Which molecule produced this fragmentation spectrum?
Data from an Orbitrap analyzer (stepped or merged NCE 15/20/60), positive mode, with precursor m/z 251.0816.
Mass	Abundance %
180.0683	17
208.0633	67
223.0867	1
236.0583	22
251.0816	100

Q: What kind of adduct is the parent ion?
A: [M+H]+
Q: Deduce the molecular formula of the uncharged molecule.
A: C15H10N2O2
Q: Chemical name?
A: 9-Methoxycanthin-6-one
Q: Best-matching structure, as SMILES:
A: COc1ccc2c3ccnc4ccc(=O)n(c2c1)c43
